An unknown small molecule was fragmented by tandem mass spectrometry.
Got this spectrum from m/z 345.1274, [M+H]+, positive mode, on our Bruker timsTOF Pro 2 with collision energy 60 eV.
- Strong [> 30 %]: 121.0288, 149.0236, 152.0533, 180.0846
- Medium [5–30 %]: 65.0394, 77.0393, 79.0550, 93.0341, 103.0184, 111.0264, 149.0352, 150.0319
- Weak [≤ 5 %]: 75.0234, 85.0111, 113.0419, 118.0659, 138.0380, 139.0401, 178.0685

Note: [M+H]+ assumed; M = 345.1274 - 1.0073 = 344.1201 Da.
Formula: C18H20N2O3S, +1.9 ppm, RDBE 10 (one of 81 candidates at 10 ppm).
Fragment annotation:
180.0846 C10H14NS+, loss of C8H7NO3
178.0685 C10H12NS+, loss of C8H9NO3
152.0533 C8H10NS+, loss of C10H11NO3
149.0236 C8H5O3+, loss of C10H16N2S
121.0288 C7H5O2+, loss of C11H16N2OS
103.0184 C7H3O+, loss of C11H18N2O2S
93.0341 C6H5O+, loss of C12H16N2O2S
79.0550 C6H7+, loss of C12H14N2O3S
77.0393 C6H5+, loss of C12H16N2O3S; phenyl
Here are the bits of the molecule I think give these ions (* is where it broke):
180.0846 *CCCc1nc2c(s1)CCCC2
178.0685 *CCCc1nc2c(s1)CCCC2
152.0533 *Cc1nc2c(s1)CCCC2
149.0236 *C(=O)c1ccc(C(=O)O)cc1
The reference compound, O=C(O)c1ccc(C(=O)NCCCc2nc3c(s2)CCCC3)cc1, has the formula C18H20N2O3S.
